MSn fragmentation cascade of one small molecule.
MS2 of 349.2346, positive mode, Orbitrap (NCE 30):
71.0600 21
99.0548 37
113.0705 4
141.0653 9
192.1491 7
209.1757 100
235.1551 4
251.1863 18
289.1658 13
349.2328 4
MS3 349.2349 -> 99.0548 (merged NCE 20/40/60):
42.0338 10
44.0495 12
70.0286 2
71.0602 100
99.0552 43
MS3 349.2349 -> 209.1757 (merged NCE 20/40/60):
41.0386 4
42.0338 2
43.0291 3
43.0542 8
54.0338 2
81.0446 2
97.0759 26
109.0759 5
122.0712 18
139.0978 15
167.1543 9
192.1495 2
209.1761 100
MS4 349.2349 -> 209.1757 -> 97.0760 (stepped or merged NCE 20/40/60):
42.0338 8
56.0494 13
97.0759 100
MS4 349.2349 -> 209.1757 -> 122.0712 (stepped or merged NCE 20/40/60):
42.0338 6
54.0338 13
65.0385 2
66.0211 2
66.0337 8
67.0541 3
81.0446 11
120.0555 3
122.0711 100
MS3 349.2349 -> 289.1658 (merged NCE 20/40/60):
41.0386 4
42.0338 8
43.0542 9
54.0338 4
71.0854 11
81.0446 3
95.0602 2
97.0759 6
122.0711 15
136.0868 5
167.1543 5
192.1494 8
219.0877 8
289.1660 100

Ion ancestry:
C17H29N6O2+ -(C13H22N4O)-> C4H7N2O+
C17H29N6O2+ -(C6H8N2O2)-> C11H21N4+ -(C6H12N2)-> C5H9N2+
C17H29N6O2+ -(C6H8N2O2)-> C11H21N4+ -(C5H13N)-> C6H8N3+
C17H29N6O2+ -(C2H8N2)-> C15H21N4O2+
adduct	[M+H]+
formula	C17H28N6O2
smiles	CCCCCn1nc(C)c(C=NNC(=O)CC2NCCNC2=O)c1C
